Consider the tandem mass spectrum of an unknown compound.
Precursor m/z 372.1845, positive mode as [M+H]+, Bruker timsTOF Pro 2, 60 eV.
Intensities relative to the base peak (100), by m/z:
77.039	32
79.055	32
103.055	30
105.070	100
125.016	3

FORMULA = C21H26ClN3O
GROUPS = amide; secondary amine; tertiary amine; benzene ring; piperidine; aryl chloride
SMILES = NC(=O)C1CCCN(Cc2cccc(CNCc3ccccc3Cl)c2)C1
NAME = 1-{[3-({[(2-chlorophenyl)methyl]amino}methyl)phenyl]methyl}piperidine-3-carboxamide
